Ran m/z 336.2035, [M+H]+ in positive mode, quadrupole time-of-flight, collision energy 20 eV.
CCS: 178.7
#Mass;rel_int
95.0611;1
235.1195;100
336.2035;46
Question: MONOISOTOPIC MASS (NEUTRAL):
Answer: 335.1957
Question: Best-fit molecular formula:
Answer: C16H25N5O3
Question: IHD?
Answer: 7
Question: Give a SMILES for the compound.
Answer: CC1CC(O)CN1C(=O)NC1CCCN(Cc2nccn2C)C1=O
